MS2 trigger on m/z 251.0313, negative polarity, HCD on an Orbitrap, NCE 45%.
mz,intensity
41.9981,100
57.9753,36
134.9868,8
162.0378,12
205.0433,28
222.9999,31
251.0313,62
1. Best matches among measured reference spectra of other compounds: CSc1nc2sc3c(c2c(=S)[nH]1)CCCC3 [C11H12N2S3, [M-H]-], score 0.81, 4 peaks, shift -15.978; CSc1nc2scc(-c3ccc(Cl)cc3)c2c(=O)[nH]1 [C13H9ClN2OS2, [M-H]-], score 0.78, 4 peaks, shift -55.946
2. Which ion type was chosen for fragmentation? [M-H]-
3. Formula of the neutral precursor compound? C11H12N2OS2
4. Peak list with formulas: 222.9999 C9H7N2OS2-; 205.0433 C10H9N2OS-; 41.9981 CNO-
5. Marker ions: 41.9981 = cyanate
6. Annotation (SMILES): C1CCCc2c1sc1nc(SC)[nH]c(=O)c21
